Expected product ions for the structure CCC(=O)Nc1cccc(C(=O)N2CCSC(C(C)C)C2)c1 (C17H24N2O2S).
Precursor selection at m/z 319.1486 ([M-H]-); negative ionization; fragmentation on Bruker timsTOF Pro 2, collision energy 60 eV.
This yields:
Abundant (over 30%): 80.051, 92.050 [C6H6N-], 134.061 [C8H8NO-], 135.058, 147.074 [C6H13NOS-], 161.066. Less abundant (5 to 30%): 131.036, 147.066. Low abundance (up to 5%): 123.086.
Collision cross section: 198.0
